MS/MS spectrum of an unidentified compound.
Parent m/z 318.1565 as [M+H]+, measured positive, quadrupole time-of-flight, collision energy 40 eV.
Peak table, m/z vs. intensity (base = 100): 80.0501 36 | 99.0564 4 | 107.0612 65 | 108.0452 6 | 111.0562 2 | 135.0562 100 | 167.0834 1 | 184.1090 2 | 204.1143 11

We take [M+H]+, so the intact neutral weighs 318.1565 - 1.0073 = 317.1492 Da.
The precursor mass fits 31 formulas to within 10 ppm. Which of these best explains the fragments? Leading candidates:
C15H19N5O3 +1.4 ppm, 100%
C12H20FN5O4 -2.2 ppm, 100%
C13H24N3O4P -3.8 ppm, 100%
C10H20ClN9O +4.1 ppm, 100%
Rather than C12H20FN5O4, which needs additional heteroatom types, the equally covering C15H19N5O3 is selected (+1.4 ppm, RDBE 9).
Given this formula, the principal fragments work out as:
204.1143 C11H14N3O+, loss of C4H6N2O2
135.0562 C7H7N2O+, loss of C8H13N3O2
108.0452 C6H6NO+, loss of C9H14N4O2
107.0612 C6H7N2+, loss of C9H13N3O3
99.0564 C4H7N2O+, loss of C11H13N3O2
Parts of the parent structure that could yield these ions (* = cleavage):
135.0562 *C(=O)c1c[nH]nc1C1CC1
107.0612 *c1c[nH]nc1C1CC1
99.0564 *Oc1cnn(C)c1
The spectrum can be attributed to 3-cyclopropyl-N-[(3S,4S)-4-[(1-methyl-1H-pyrazol-4-yl)oxy]oxolan-3-yl]-1H-pyrazole-4-carboxamide, C15H19N5O3, Cn1cc(OC2COCC2NC(=O)c2c[nH]nc2C2CC2)cn1.
